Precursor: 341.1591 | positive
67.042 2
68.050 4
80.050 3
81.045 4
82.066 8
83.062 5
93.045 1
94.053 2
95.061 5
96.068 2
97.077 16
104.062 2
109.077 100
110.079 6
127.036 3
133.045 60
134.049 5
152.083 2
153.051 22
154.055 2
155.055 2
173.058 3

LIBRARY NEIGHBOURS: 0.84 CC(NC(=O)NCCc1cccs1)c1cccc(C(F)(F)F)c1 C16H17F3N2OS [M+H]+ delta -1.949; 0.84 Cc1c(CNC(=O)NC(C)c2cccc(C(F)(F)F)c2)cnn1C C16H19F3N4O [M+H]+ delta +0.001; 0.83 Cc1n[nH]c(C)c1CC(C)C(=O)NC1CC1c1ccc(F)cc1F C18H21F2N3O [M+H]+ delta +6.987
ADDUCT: [M+H]+
NEUTRAL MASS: 340.1511
FORMULA: C16H19F3N4O
FRAGMENTS: 153.051 C9H7F2+, 133.045 C9H6F+, 109.077 C6H9N2+, 97.077 C5H9N2+, 83.062 C4H7N2+
SMILES: CC(NC(=O)NCCc1ccnn1C)c1ccc(C(F)(F)F)cc1
INSTRUMENT: Bruker timsTOF Pro 2
COLLISION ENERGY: 60 eV
CCS: 168.3
